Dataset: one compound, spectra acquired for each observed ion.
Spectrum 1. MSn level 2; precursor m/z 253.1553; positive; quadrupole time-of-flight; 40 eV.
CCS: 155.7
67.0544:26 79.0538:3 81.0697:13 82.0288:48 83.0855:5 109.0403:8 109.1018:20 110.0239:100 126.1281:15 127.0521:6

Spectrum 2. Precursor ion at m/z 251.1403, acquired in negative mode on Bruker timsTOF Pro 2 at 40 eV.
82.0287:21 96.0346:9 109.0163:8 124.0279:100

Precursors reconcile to 252.1480 from 253.1553 as [M+H]+, 252.1476 from 251.1403 as [M-H]-.
{"formula": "C13H20N2O3", "fragments": "from the [M+H]+ precursor, 126.1281 C8H16N+; 110.0239 C5H4NO2+; 109.1018 C8H13+; 82.0288 C4H4NO+; 67.0544 C5H7+", "smiles": "O=C(Cc1ccon1)NC1CCCCCC1CO", "name": "N-[2-(hydroxymethyl)cycloheptyl]-2-(1,2-oxazol-3-yl)acetamide"}
